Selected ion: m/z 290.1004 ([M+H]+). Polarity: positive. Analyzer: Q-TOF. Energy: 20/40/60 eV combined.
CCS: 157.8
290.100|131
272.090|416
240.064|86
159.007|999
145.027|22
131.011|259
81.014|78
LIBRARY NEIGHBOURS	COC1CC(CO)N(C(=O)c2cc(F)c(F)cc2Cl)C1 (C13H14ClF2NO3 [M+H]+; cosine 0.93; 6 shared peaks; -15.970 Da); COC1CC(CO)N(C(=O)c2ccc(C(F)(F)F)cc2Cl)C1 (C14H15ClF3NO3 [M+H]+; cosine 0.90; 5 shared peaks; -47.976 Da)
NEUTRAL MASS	289.0926
FORMULA	C13H14F3NO3
SMILES	COC1CC(CO)N(C(=O)c2ccc(F)c(F)c2F)C1
